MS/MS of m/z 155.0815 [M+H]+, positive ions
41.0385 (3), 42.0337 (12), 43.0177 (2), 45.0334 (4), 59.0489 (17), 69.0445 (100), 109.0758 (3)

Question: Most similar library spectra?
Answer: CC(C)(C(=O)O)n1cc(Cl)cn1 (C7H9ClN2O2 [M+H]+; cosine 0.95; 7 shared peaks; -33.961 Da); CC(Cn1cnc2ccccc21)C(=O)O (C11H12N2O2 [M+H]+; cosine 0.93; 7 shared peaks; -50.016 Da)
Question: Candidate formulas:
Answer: C7H10N2O2 (0.0 ppm)
Question: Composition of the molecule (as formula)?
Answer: C7H10N2O2
Question: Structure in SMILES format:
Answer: CC(C)(C(=O)O)n1cccn1
Question: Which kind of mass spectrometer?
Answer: Orbitrap ID-X
Question: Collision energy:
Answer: 60% (normalized)
